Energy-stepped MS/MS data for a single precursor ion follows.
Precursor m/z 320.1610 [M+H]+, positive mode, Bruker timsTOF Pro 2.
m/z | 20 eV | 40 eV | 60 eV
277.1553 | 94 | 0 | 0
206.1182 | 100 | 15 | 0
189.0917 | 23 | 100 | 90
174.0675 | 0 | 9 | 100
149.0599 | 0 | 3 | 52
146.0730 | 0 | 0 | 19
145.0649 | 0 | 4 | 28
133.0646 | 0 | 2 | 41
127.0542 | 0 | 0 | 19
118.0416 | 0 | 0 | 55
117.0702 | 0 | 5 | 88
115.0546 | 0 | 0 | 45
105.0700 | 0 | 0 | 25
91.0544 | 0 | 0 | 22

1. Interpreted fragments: 277.1553 C15H21N2O3+, 206.1182 C12H16NO2+, 189.0917 C12H13O2+, 149.0599 C9H9O2+, 146.0730 C8H8N3+, 145.0649 C10H9O+, 133.0646 C9H9O+, 127.0542 C10H7+
2. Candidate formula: C16H21N3O4
3. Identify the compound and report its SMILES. CC(NC(N)=O)C(=O)N1CCCC1c1cccc2c1OCCO2
4. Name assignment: {1-[2-(2,3-dihydro-1,4-benzodioxin-5-yl)pyrrolidin-1-yl]-1-oxopropan-2-yl}urea
